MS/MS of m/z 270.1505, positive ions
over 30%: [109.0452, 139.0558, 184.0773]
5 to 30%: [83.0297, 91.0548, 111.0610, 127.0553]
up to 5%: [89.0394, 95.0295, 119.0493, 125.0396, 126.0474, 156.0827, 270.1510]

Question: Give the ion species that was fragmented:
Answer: [M+H]+
Question: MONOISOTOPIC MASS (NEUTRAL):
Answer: 269.1427
Question: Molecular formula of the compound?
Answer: C14H20FNO3
Question: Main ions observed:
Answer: 184.0773 C9H11FNO2+; 156.0827 C8H11FNO+; 139.0558 C8H8FO+; 127.0553 C7H8FO+; 111.0610 C7H8F+; 109.0452 C7H6F+; 95.0295 C6H4F+; 83.0297 C5H4F+
Question: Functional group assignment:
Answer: amide, alcohol, benzene ring, aryl fluoride
Question: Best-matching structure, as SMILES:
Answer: CCC(C)(CO)NC(=O)COc1cc(C)ccc1F
Question: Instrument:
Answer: Bruker timsTOF Pro 2
Question: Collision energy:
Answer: stepped 20/40/60 eV
Question: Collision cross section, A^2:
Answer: 162.4
